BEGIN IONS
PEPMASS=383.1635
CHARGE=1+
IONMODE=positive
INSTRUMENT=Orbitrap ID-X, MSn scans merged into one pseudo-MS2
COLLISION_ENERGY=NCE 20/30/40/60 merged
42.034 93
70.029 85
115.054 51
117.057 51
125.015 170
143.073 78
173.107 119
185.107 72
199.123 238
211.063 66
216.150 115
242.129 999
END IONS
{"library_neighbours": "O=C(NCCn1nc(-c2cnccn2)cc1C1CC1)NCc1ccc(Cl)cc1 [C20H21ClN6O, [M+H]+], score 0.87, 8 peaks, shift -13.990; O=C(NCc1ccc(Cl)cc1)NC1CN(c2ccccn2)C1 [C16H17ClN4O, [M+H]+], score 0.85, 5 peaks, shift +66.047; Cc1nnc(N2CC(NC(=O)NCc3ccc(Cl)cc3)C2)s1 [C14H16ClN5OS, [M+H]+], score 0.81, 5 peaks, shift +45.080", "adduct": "[M+H]+", "formula": "C21H23ClN4O", "fragments": "242.129 C14H16N3O+; 216.150 C13H18N3+; 199.123 C13H15N2+; 185.107 C12H13N2+; 173.107 C11H13N2+; 125.015 C7H6Cl+; 70.029 C3H4NO+; 42.034 C2H4N+", "rdbe": "12", "groups": "urea, benzene ring, pyrazole, aryl chloride", "smiles": "Cc1nn(CCNC(=O)NCc2ccc(Cl)cc2)c(C)c1-c1ccccc1"}
